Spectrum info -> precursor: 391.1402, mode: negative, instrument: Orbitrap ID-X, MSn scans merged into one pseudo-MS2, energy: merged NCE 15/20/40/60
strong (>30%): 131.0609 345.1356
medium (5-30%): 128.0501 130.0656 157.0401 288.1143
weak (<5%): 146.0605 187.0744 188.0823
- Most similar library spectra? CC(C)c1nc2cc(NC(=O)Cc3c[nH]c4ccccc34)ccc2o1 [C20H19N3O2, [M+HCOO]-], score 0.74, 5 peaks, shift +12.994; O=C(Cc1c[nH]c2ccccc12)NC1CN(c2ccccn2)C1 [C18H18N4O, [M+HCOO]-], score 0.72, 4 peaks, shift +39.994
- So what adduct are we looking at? [M+HCOO]-
- Formula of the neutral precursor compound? C20H18N4O2
- Interpreted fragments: 345.1356 C20H17N4O2-; 157.0401 C9H5N2O-; 131.0609 C8H7N2-; 130.0656 C9H8N-; 128.0501 C9H6N-
- Please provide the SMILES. CNC(=O)c1cc2cc(NC(=O)Cc3c[nH]c4ccccc34)ccc2[nH]1
